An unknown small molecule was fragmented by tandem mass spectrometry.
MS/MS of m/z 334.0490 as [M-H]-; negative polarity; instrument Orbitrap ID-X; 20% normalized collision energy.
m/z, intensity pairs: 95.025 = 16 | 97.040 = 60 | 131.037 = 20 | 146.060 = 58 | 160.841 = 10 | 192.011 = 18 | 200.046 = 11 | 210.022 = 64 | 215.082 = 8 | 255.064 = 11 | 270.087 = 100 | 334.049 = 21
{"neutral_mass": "335.0576", "precursor_ion": "C14H12N3O5S-", "fragments": "270.087 C14H12N3O3-; 255.064 C13H9N3O3-; 210.022 C9H8NO3S-; 192.011 C9H6NO2S-; 146.060 C9H8NO-; 131.037 C8H5NO-; 97.040 C4H5N2O-; 95.025 C4H3N2O-", "neutral_losses": "O2S (sulfur dioxide) to 270.087", "formula": "C14H13N3O5S", "rdbe": "10", "class": "Benzothiazines", "groups": "amide; sulfonamide; benzene ring", "smiles": "Cc1cc(NC(=O)C2=C(O)c3ccccc3S(=O)(=O)N2C)no1", "name": "isoxicam"}
